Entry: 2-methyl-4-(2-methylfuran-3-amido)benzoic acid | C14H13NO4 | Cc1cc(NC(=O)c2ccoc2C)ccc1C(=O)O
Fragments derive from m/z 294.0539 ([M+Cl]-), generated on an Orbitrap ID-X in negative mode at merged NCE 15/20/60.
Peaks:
tall (> 30 %): 258.0765 [C14H12NO4-]
medium (5–30 %): 81.0340 [C5H5O-], 106.0656 [C7H8N-], 214.0868 [C13H12NO2-]
